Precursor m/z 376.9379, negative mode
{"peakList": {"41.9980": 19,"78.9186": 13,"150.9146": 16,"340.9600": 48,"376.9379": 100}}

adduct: [M+Cl]-
formula: C12H11BrN2O3S
precursor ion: C12H11BrClN2O3S-
fragments: 340.9600 C12H10BrN2O3S-, 78.9186 Br-, 41.9980 CNO-
neutral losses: ClH (hydrogen chloride) to 340.9600
diagnostic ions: 78.9186 = bromide, 41.9980 = cyanate
rdbe: 8
smiles: c1ccc(C(=O)NCCNC(=O)c2ccc(Br)o2)s1
instrument: Orbitrap ID-X
collision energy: stepped or merged NCE 15/20/60
